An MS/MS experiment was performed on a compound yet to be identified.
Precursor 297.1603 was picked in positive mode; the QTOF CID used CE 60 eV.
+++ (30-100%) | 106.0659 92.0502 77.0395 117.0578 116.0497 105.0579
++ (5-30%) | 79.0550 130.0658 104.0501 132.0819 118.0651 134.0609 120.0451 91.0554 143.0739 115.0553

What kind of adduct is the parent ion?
[M+H]+
Identify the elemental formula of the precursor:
C18H21N2O2+
Label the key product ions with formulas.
130.0658 C9H8N+, 117.0578 C8H7N+, 116.0497 C8H6N+, 106.0659 C7H8N+, 105.0579 C7H7N+, 92.0502 C6H6N+, 79.0550 C6H7+, 77.0395 C6H5+
Formula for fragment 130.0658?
C9H8N+
What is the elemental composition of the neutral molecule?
C18H20N2O2
Write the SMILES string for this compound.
CN(C(=O)c1cccc(NC2CCOC2)c1)c1ccccc1
